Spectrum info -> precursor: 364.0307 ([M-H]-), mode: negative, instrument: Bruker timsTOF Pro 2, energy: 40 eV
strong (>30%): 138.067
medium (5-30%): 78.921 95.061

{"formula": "C15H16BrN3O3", "diagnostic_ions": "78.921 = bromide", "smiles": "Cc1cc(C(=O)NC(CC(=O)O)c2cccc(Br)c2)nn1C"}
